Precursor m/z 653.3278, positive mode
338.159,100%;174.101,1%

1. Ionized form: [2M+Na]+
2. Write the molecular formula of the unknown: C16H21N5O2
3. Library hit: 3-[(5-cyclopropyl-1-methyl-1H-pyrazol-3-yl)methyl]-1-(3-methoxy-6-methylpyridin-2-yl)urea
4. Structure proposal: COc1ccc(C)nc1NC(=O)NCc1cc(C2CC2)n(C)n1
5. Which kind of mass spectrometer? Bruker timsTOF Pro 2
6. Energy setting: 20 eV
7. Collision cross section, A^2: 266.4
